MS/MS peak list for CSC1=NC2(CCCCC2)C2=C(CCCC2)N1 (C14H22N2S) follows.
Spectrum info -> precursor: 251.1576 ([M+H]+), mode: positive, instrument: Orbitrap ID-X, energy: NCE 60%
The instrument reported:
|idx|m/e|intensity (%)|label|
|---:|---:|---:|---:|
|1|74.0056|100|C2H4NS+|
|2|203.1543|76|C13H19N2+|
|3|81.0696|73|C6H9+|
|4|110.0962|62|C7H12N+|
|5|175.1231|47|C11H15N2+|
|6|91.0539|40|C7H7+|
|7|79.0539|36|C6H7+|
|8|186.1277|30|C13H16N+|
|9|67.0539|29|C5H7+|
|10|93.0696|23|C7H9+|
|11|178.1592|21|C12H20N+|
|12|98.0961|17|C6H12N+|
|13|96.0805|17|C6H10N+|
|14|161.1073|15|C10H13N2+|
|15|105.0696|14|C8H9+|
|16|119.0852|14|C9H11+|
|17|158.0964|13|C11H12N+|
|18|136.1118|13|C9H14N+|
|19|95.0852|12|C7H11+|
|20|159.1167|11|C12H15+|
